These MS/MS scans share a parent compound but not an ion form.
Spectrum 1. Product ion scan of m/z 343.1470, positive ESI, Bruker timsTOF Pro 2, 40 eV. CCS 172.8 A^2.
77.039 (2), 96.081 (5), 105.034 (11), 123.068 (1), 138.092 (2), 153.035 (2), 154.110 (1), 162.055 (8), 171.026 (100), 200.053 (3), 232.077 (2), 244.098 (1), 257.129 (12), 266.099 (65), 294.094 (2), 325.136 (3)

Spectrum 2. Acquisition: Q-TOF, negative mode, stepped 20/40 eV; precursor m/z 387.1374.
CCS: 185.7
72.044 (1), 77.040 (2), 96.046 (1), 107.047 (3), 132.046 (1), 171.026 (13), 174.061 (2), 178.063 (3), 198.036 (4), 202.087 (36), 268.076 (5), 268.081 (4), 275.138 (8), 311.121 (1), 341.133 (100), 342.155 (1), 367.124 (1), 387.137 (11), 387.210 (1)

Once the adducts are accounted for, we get 342.1397 from 343.1470 as [M+H]+; 342.1392 from 387.1374 as [M+HCOO]-.
Write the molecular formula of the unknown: C16H20F2N2O4. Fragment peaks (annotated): from the [M+H]+ precursor, 266.099 C14H14F2NO2+; 171.026 C8H5F2O2+; 162.055 C9H8NO2+; 105.034 C7H5O+; 96.081 C6H10N+. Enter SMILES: CNC(=O)CC1(O)CCCN(Cc2cccc3c2OC(F)(F)O3)C1. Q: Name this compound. 2-{1-[(2,2-difluoro-1,3-dioxaindan-4-yl)methyl]-3-hydroxypiperidin-3-yl}-N-methylacetamide.
